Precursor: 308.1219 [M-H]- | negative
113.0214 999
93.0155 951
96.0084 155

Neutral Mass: 309.1289
Candidate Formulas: C15H17F2N3O2 (+0.9 ppm), C8H17F2N9S (-1.3 ppm), C17H21ClFNO (-1.3 ppm), C11H24N3O3PS (+5.1 ppm), C21H15N3 (+8.3 ppm); 31 CHNOPSFCl formulas within 10 ppm
Formula: C15H17F2N3O2
Precursor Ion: C15H16F2N3O2-
Fragments: 113.0214 C6H3F2-
Smiles: CCc1cc(CNC(=O)NC(C)c2ccc(F)c(F)c2)on1
Instrument: Bruker timsTOF Pro 2
Collision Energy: 60 eV
Ccs: 172.2
